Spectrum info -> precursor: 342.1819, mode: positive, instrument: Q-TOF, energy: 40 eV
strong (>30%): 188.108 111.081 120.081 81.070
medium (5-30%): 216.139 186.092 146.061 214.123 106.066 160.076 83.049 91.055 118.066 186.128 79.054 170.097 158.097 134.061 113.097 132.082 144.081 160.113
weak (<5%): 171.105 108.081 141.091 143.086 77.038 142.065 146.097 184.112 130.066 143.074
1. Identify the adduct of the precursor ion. [M+H]+
2. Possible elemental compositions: C13H29Cl2N5O (-0.9 ppm), C19H23N3O3 (+2.0 ppm), C16H24F5NO (-9.3 ppm); 42 CHNOPSFCl formulas within 10 ppm
3. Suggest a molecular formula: C19H23N3O3
4. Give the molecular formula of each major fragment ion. 188.108 C12H14NO+, 111.081 C7H11O+, 81.070 C6H9+
5. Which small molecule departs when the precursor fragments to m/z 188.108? C7H10N2O2
6. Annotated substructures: amide, methoxy, benzene ring, pyrimidine
7. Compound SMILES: COCCC1(C(=O)Nc2cccc(Cn3cccnc3=O)c2)CCC1
8. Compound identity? 1-(2-methoxyethyl)-N-{3-[(2-oxo-1,2-dihydropyrimidin-1-yl)methyl]phenyl}cyclobutane-1-carboxamide
